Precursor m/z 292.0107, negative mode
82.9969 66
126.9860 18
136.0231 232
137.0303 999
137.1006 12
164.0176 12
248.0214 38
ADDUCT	[M-H]-
NEUTRAL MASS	293.0180
CANDIDATE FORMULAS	C13H11NO3S2 (-0.2 ppm), C9H8FNO9 (-1.1 ppm), C15H10Cl2FN (+1.9 ppm), C6H17ClN3O2PS2 (-2.9 ppm); 54 CHNOPSFCl formulas within 10 ppm
FORMULA	C13H11NO3S2
RDBE	9
SMILES	O=C(Nc1sc2c(c1C(=O)O)CCC2)c1ccsc1
INSTRUMENT	Bruker timsTOF Pro 2
COLLISION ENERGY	40 eV
CCS	163.0
